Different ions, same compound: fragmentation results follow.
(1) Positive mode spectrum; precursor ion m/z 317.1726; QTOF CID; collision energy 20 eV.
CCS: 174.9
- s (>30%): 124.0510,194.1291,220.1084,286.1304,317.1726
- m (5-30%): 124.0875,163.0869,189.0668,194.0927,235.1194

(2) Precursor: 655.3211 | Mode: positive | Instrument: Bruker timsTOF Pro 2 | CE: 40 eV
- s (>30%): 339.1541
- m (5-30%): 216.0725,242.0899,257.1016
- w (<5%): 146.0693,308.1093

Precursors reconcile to 316.1653 from 317.1726 as [M+H]+, 316.1659 from 655.3211 as [2M+Na]+.
FORMULA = C15H20N6O2
FRAGMENTS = from the [M+H]+ precursor, 286.1304 C14H16N5O2+, 220.1084 C11H14N3O2+, 194.1291 C10H16N3O+, 194.0927 C9H12N3O2+, 124.0510 C5H6N3O+
SMILES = CN1C(=O)CCC(C(=O)Nc2nccn2C)C1c1nccn1C
